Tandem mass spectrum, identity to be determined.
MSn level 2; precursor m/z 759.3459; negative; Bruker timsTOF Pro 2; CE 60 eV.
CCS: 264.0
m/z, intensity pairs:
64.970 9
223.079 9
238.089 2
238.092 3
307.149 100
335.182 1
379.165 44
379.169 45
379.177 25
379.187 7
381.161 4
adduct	[2M-H]-
neutral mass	380.1770
formula	C19H28N2O4S
smiles	O=C(O)CCN1CCN(S(=O)(=O)c2ccc(C3CCCCC3)cc2)CC1
